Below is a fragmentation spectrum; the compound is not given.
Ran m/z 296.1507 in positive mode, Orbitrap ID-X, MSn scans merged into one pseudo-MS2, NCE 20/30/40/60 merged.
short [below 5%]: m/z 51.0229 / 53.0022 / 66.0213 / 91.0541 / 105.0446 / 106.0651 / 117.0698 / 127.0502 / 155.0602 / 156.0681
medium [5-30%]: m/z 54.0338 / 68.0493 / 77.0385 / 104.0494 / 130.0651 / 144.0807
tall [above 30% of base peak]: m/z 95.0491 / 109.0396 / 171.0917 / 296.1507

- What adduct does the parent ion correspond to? [M+H]+
- Write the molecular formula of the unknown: C16H17N5O
- SMILES: Cn1nccc1C(=O)NCCc1cnn(-c2ccccc2)c1
